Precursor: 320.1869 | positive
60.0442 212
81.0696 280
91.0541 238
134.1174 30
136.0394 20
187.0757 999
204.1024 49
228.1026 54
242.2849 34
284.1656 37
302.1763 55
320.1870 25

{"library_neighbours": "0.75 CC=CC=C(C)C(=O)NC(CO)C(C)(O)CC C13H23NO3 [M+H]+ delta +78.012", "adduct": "[M+H-H2O]+", "neutral_mass": "337.1889", "candidate_formulas": "C19H23N5O (-0.2 ppm), C15H28FNO6 (+0.4 ppm), C16H24FN5O2 (-3.6 ppm), C18H27NO5 (+3.8 ppm), C16H29F2NO2S (+4.4 ppm); 11 CHNOPSFCl formulas within 5 ppm", "formula": "C18H27NO5", "precursor_ion": "C18H26NO4+", "groups": "amide, ketone, alcohol, benzene ring", "smiles": "CC(C)(O)CC(CO)NC(=O)CC(O)CC(=O)Cc1ccccc1", "instrument": "Orbitrap ID-X", "collision_energy": "30% (normalized)"}
